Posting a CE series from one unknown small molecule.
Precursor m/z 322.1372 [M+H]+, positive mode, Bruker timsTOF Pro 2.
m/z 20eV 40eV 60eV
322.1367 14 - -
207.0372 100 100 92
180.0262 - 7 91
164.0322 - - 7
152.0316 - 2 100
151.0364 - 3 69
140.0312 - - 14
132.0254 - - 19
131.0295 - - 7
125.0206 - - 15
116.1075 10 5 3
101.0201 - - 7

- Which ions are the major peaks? 207.0372 C10H5F2N2O+, 116.1075 C6H14NO+
- Give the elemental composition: C16H17F2N3O2
- Proposed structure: CC1COCCN(C(=O)c2c[nH]nc2-c2c(F)cccc2F)C1
